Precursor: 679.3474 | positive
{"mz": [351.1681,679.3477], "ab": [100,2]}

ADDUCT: [2M+Na]+
FORMULA: C19H24N2O3
INSTRUMENT: Bruker timsTOF Pro 2
COLLISION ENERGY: 20 eV
CCS: 255.1
